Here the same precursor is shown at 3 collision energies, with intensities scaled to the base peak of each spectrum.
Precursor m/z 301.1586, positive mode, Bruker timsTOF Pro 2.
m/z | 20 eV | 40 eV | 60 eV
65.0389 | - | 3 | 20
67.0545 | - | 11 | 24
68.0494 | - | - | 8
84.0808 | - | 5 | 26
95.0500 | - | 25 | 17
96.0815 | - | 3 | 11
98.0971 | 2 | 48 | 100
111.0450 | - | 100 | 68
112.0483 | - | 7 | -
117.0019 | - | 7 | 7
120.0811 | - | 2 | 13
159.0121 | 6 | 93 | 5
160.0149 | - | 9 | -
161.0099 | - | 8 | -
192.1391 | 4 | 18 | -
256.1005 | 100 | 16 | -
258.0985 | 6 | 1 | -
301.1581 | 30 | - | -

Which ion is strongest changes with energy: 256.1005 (C12H18NO3S+) at the low end, 98.0971 (C6H12N+) at the high end.
Precursor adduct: [M+H]+
Anyone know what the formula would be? C14H24N2O3S
Annotation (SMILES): CCNCC1CCN(S(=O)(=O)c2cc(C)oc2C)CC1
